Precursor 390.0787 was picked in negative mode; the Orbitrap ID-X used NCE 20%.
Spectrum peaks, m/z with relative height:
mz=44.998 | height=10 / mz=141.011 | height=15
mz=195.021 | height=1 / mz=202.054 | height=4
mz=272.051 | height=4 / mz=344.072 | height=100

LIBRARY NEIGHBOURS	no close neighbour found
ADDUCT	[M+HCOO]-
NEUTRAL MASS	345.0802
CANDIDATE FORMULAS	C15H20ClNO4S (+1.0 ppm), C21H12FNO3 (+1.1 ppm), C16H15F4NOS (-1.6 ppm); 45 CHNOPSFCl formulas within 5 ppm
FORMULA	C15H20ClNO4S
PRECURSOR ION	C16H21ClNO6S-
NEUTRAL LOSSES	CH2O2 (formic acid from the adduct) to 344.072
GROUPS	amide, sulfone, benzene ring, aryl chloride
SMILES	Cc1ccc(Cl)c(OC(C)C(=O)NC2CCS(=O)(=O)CC2)c1
